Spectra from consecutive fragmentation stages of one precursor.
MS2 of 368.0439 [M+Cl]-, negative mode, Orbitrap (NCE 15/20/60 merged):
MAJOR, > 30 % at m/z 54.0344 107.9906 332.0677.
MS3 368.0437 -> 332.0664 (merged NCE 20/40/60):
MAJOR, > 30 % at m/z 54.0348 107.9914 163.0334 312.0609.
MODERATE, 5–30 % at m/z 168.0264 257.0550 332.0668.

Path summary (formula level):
C16H13ClF2N3OS- -(ClH)-> C16H12F2N3OS-
- Deduce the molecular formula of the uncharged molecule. C16H13F2N3OS
- Molecular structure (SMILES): N(Cc1ccc(F)cc1F)C(=O)c1cc(-c2cccs2)nn1C
